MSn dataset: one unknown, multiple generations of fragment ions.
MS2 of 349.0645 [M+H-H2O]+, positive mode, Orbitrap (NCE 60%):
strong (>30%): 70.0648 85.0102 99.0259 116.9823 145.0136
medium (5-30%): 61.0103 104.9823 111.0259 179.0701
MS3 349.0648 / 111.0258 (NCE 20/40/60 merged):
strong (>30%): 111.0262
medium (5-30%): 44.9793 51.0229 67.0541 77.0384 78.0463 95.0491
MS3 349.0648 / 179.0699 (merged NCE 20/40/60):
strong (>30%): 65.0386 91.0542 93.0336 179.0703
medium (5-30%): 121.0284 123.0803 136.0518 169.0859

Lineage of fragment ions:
C14H16F3N2OS2+, minus C8H9F3N2OS gives C6H7S+
Formula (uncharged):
C14H17F3N2O2S2
Give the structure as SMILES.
O=C(NCC1(O)CSCCSC1)Nc1ccc(C(F)(F)F)cc1
What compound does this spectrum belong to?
1-[(6-Hydroxy-1,4-dithiepan-6-yl)methyl]-3-[4-(trifluoromethyl)phenyl]urea
